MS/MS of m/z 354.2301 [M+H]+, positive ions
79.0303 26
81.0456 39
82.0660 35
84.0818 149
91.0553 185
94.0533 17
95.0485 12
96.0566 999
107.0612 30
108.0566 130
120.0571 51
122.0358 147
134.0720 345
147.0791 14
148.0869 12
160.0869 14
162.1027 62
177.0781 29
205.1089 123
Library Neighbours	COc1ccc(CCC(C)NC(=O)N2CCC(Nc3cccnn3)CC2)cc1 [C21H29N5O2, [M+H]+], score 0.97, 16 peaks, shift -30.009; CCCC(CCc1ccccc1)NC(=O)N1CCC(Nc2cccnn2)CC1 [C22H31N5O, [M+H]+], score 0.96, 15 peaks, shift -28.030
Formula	C20H27N5O
Precursor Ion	C20H28N5O+
Fragments	205.1089 C10H13N4O+, 162.1027 C9H12N3+, 134.0720 C7H8N3+, 120.0571 C6H6N3+, 108.0566 C5H6N3+, 96.0566 C4H6N3+, 91.0553 C7H7+, 84.0818 C5H10N+
Smiles	CC(CCc1ccccc1)NC(=O)N1CCC(Nc2cccnn2)CC1
Instrument	Bruker timsTOF Pro 2
Collision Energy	60 eV
Ccs	182.1
